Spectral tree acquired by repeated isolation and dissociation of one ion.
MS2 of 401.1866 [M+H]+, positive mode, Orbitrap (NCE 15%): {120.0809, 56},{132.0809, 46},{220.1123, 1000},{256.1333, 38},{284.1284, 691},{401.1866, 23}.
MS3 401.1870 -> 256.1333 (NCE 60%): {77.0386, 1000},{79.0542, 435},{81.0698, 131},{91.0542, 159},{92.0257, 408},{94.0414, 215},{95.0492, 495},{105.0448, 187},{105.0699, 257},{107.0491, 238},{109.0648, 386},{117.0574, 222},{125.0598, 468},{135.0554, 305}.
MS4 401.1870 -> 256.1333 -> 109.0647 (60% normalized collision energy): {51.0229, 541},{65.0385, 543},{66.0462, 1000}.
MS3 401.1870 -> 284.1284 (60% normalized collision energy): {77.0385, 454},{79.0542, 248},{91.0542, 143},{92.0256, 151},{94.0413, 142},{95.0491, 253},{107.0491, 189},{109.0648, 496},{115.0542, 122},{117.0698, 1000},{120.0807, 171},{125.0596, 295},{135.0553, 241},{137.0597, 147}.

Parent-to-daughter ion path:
C25H25N2O3+ -(C9H7NO)-> C16H18NO2+ -(C9H9NO)-> C7H9O+
C25H25N2O3+ -(C8H7N)-> C17H18NO3+
formula	C25H24N2O3
smiles	COc1ccc(OCC(=O)NCC(c2ccccc2)c2c[nH]c3ccccc23)cc1
